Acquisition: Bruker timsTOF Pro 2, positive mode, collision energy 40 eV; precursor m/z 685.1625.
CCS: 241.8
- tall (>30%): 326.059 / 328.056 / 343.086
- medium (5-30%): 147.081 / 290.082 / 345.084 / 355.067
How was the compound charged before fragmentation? [2M+H]+
Which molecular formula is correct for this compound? C18H15ClN2O3
Q: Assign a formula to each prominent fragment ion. 326.059 C18H13ClNO3+; 290.082 C18H12NO3+; 147.081 C10H11O+
Sum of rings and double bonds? 12
Which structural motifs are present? amide; benzene ring; furan; aryl chloride
What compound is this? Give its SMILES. Cc1c(C(=O)Nc2cc(C(N)=O)ccc2Cl)oc2c(C)cccc12
